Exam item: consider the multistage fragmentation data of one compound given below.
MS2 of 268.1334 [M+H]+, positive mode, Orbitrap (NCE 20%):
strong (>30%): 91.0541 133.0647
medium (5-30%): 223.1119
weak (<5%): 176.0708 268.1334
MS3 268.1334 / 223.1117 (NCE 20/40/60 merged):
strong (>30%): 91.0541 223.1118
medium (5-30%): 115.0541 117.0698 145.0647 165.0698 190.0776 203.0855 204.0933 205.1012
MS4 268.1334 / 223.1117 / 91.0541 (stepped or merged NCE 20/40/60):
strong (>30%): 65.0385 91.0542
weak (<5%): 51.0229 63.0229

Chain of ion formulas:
C17H18NO2+, minus CH3NO gives C16H15O+, minus C9H8O gives C7H7+
Write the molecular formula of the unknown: C17H17NO2. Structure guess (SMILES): c1ccc(CNC(=O)C2OCCc3ccccc32)cc1.
